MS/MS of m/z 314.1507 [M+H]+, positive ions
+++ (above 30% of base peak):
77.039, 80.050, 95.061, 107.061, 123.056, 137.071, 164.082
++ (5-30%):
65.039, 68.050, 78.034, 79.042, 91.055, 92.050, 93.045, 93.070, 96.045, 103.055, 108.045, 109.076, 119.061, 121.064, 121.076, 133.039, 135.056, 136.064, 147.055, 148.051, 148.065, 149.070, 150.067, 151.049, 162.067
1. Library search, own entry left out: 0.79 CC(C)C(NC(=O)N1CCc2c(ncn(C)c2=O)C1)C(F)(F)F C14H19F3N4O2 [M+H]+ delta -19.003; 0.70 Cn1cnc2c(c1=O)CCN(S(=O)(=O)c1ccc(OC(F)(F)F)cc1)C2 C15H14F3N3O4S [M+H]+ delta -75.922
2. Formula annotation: C17H19N3O3
3. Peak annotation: 164.082 C8H10N3O+; 123.056 C6H7N2O+; 107.061 C6H7N2+
4. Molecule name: 3-methyl-7-(2-phenoxypropanoyl)-3H,4H,5H,6H,7H,8H-pyrido[3,4-d]pyrimidin-4-one
5. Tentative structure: CC(Oc1ccccc1)C(=O)N1CCc2c(ncn(C)c2=O)C1
6. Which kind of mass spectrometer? Bruker timsTOF Pro 2
7. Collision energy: 60 eV
8. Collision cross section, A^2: 175.6
